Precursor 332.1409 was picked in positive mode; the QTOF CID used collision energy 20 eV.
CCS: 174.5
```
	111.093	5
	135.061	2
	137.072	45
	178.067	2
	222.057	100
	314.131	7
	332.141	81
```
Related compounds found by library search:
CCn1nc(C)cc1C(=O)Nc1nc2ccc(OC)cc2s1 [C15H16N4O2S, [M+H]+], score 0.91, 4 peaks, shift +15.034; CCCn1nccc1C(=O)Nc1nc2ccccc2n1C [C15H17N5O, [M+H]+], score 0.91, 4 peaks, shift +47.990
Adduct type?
[M+H]+
Formula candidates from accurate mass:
C10H24ClFN5O2P (-1.2 ppm), C17H18FN3O3 (+1.2 ppm), C13H14FN9O (+9.3 ppm); 55 CHNOPSFCl formulas within 10 ppm
Chemical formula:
C17H18FN3O3
Neutral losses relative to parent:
H2O (water) to 314.131
Structure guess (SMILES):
c1(C)c(C(=O)N2CCc3c(F)ccc(C(=O)O)c3C2)c(C)nn1C
